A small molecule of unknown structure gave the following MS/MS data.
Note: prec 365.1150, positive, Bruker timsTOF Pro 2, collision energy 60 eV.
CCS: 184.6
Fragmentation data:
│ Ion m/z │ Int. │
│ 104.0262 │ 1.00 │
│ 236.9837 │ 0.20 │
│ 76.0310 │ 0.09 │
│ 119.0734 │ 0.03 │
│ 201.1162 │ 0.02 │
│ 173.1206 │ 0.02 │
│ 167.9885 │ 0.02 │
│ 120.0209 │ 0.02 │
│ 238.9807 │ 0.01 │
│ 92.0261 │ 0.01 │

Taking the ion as [M+H]+, the neutral mass is 365.1150 - 1.0073 = 364.1077 Da.
Considering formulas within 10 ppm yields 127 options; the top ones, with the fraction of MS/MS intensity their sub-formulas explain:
C10H17FN8O4S -0.1 ppm, 99%
C15H17ClF4N4 -0.2 ppm, 99%
C8H19F3N8OS2 +0.5 ppm, 99%
C15H19F3N2O3S +2.4 ppm, 97%
C13H16N8O3S +3.1 ppm, 99%
Same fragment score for C15H19F3N2O3S and C15H17ClF4N4; reported formula C15H19F3N2O3S (error +2.4 ppm, RDBE 6).
Fragment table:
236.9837 C8H4F3O3S+, loss of C7H16N2
104.0262 C7H4O+, loss of C8H16F3N2O2S
76.0310 C6H4+, loss of C9H16F3N2O3S
Solution: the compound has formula C15H19F3N2O3S and SMILES CNCC1CCCN(C(=O)c2ccc(S(=O)(=O)C(F)(F)F)cc2)C1.
